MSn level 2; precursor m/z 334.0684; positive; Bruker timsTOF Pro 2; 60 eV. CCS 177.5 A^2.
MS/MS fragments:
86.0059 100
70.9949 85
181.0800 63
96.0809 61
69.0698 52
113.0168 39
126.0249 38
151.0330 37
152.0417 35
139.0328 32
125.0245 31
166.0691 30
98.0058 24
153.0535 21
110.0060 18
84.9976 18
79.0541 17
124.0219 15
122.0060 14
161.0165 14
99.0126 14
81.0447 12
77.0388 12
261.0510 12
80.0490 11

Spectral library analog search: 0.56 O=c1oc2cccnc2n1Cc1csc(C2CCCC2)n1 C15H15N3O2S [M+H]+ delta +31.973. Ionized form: [M+H]+. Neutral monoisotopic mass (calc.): 333.0606. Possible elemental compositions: C14H15Cl2F2N3 (0.0 ppm), C15H15N3O2S2 (+1.7 ppm), C17H16ClNO2S (+6.3 ppm); 84 CHNOPSFCl formulas within 10 ppm. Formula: C15H15N3O2S2. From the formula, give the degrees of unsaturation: 10. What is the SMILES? O=c1oc(-c2cccs2)nn1Cc1csc(C2CCCC2)n1.
